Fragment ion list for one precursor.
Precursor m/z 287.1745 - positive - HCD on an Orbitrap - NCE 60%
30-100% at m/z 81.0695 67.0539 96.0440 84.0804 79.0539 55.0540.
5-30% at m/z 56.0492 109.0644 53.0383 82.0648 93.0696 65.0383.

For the [M+H-H2O]+ case the neutral comes to 287.1745 + 17.0033 = 304.1778 Da.
At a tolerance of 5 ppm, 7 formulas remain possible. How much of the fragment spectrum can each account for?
C11H25N6O2P +0.4 ppm, 100%
C10H21FN8O2 +2.1 ppm, 100%
C17H24N2O3 -3.0 ppm, 100%
Fragment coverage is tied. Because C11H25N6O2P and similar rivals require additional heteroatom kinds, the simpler C17H24N2O3 is chosen (-3.0 ppm; RDBE 7).
Annotated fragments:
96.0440 C5H6NO+, loss of C12H17NO
84.0804 C5H10N+, loss of C12H13NO2; tetrahydropyridinium (piperidine type)
81.0695 C6H9+, loss of C11H14N2O2
79.0539 C6H7+, loss of C11H16N2O2
67.0539 C5H7+, loss of C12H16N2O2
Here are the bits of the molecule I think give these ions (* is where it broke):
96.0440 *Oc1ccccn1
84.0804 *C1CCN(*)CC1
81.0695 *CC(*)(C)C1CC1
79.0539 *CC(*)(C)C1CC1
These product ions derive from C1(C(C)(O)CC(=O)N2CCC(Oc3ccccn3)CC2)CC1, molecular formula C17H24N2O3.
